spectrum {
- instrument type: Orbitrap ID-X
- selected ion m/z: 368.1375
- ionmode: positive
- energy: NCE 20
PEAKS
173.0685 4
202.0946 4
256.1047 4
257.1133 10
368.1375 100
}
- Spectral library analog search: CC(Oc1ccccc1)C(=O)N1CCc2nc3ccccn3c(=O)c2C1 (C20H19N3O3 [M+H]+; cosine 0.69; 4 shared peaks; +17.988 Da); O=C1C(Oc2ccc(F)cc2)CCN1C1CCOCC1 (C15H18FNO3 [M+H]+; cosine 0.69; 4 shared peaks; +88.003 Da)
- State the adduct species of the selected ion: [M+Na]+
- Molecular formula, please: C18H20FN3O3
- Functional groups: amide, benzene ring, aryl fluoride
- Any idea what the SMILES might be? Cc1ccc(=O)n(CC2CN(C(=O)C(C)Oc3ccccc3F)C2)n1
